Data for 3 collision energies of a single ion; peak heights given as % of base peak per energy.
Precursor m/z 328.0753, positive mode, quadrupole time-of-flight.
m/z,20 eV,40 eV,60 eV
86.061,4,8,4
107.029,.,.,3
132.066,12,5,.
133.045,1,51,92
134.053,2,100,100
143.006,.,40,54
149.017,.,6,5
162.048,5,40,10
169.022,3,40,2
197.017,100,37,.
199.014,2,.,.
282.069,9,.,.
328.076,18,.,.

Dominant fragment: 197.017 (C10H7ClFO+) at low energy, 134.053 (C9H7F+) at high energy.
Q: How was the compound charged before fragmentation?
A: [M+H]+
Q: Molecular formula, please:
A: C15H15ClFNO4
Q: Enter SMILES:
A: O=C(O)C1CN(C(=O)C2CC2c2c(F)cccc2Cl)CCO1
